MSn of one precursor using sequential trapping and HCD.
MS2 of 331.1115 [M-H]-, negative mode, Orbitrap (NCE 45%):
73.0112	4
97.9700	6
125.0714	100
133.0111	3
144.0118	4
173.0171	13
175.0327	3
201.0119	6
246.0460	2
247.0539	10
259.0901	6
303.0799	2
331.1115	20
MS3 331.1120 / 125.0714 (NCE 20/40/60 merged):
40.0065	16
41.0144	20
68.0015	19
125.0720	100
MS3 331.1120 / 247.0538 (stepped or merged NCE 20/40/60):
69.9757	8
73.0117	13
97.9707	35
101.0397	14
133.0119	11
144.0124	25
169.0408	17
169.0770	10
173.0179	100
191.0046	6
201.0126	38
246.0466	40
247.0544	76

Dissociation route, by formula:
C17H19N2O3S-, minus C5H8O gives C12H11N2O2S-
{"formula": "C17H20N2O3S", "smiles": "CCCCC(=O)Nc1nc(-c2ccccc2)c(C(=O)OCC)s1"}
